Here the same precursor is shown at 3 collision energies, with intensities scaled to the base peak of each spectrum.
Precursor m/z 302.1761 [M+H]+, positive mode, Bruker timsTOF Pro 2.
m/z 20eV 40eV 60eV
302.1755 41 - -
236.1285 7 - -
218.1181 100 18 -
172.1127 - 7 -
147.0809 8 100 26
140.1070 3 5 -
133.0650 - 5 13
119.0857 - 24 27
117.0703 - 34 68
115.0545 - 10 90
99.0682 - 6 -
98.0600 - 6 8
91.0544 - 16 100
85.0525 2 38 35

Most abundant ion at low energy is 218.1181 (C13H16NO2+); at high energy it is 91.0544 (C7H7+).
FRAGMENTS	218.1181 C13H16NO2+; 147.0809 C10H11O+; 133.0650 C9H9O+; 119.0857 C9H11+; 117.0703 C9H9+; 115.0545 C9H7+; 91.0544 C7H7+; 85.0525 C4H7NO+
FORMULA	C18H23NO3
SMILES	O=C(COc1ccc2c(c1)CCC2)N1CCOCC12CCC2
